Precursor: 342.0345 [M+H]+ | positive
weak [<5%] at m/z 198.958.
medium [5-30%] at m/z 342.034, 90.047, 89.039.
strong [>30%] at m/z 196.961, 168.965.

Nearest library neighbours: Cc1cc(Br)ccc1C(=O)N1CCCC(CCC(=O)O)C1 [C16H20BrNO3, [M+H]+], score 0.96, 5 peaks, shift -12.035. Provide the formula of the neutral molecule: C14H16BrNO4. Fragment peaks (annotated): 196.961 C8H6BrO+; 168.965 C7H6Br+; 90.047 C7H6+; 89.039 C7H5+. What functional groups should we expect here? carboxylic acid, amide, benzene ring, morpholine, aryl bromide. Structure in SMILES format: Cc1ccc(Br)cc1C(=O)N1CCOC(CC(=O)O)C1. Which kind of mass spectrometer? Bruker timsTOF Pro 2. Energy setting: stepped 20/40/60 eV.
